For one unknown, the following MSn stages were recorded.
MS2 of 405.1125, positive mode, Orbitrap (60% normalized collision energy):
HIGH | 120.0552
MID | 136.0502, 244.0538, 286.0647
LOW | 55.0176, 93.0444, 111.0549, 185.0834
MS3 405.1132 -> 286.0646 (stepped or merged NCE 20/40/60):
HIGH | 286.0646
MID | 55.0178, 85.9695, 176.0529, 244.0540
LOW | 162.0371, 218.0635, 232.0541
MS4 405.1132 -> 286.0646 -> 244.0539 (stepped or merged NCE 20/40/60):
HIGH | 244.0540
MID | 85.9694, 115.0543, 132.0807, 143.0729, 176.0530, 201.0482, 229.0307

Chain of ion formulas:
C20H17N6O2S+ -(C6H5N3)-> C14H12N3O2S+ -(C2H2O)-> C12H10N3OS+
Fragmented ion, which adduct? [M+H]+
Which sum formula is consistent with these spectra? C20H16N6O2S
Elucidated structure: Cc1sc(NC(=O)c2nccn3ccnc23)nc1-c1ccc2c(c1)CCC(=O)N2
